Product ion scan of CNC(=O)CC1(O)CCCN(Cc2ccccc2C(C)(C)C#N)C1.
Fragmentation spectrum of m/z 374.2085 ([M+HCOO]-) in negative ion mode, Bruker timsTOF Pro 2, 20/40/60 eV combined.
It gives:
BIG PEAKS (> 30 %): m/z 158.096 [C11H12N-]; 255.150 [C16H19N2O-]; 328.203 [C19H26N3O2-]
MID-SIZE PEAKS (5–30 %): m/z 256.158; 308.152
SMALL PEAKS (≤ 5 %): m/z 328.161
